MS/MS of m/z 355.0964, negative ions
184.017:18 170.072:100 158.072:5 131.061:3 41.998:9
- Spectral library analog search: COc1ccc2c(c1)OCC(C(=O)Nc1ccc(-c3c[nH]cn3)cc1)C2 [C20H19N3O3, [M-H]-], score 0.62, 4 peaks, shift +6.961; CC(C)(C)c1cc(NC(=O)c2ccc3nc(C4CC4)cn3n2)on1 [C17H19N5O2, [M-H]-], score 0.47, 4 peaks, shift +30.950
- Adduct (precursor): [M-H]-
- Formula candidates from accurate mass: C10H21ClN6O4S (+0.9 ppm), C18H17ClN4O2 (-0.9 ppm), C12H18F2N2O8 (+1.6 ppm), C14H23F2O4PS (+3.9 ppm), C11H22ClFN6S2 (+4.7 ppm); 53 CHNOPSFCl formulas within 5 ppm
- Molecular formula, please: C18H17ClN4O2
- Interpreted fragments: 184.017 C8H7ClNO2-, 170.072 C10H8N3-, 158.072 C9H8N3-, 41.998 CNO-
- Can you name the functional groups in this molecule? amide, methoxy, benzene ring, aryl chloride
- Translate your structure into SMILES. COc1cc(Cl)cc(C(=O)NCCc2cnn(-c3ccccc3)n2)c1
- Which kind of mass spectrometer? Orbitrap ID-X
- CE: 30% (normalized)
